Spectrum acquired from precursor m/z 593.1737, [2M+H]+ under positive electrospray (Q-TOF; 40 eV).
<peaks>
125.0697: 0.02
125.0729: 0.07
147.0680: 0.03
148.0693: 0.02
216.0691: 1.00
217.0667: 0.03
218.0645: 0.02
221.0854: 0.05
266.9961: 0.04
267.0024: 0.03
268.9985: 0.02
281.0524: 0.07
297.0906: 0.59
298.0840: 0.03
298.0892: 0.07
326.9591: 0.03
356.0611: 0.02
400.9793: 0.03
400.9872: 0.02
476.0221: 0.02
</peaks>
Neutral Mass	296.0831
Formula	C13H16N2O4S
Fragments	297.0906 C13H17N2O4S+, 216.0691 C9H14NO3S+
Smiles	C#CCNC(=O)NCCOc1ccc(S(C)(=O)=O)cc1
